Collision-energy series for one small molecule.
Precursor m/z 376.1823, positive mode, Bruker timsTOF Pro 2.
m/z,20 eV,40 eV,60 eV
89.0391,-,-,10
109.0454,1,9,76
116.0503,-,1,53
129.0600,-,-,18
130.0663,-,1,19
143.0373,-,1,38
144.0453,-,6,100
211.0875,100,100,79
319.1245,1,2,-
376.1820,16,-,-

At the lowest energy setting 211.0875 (C13H11N2O+) is the base peak; at the highest, 144.0453 (C9H6NO+) is.
{"adduct": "[M+H]+", "formula": "C23H22FN3O", "smiles": "N#CCCCn1cc(C(=O)N(Cc2ccc(F)cc2)C2CC2)c2ccccc21"}
